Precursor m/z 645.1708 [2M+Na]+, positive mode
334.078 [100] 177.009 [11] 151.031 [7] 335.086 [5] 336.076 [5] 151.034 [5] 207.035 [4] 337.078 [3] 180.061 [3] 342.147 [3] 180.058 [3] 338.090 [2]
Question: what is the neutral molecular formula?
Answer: C14H15F2N3OS
Question: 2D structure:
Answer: Cc1nc(CNC(=O)NCCc2c(F)cccc2F)cs1
Question: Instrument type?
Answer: Bruker timsTOF Pro 2
Question: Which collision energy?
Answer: 60 eV
Question: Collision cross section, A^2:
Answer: 236.2
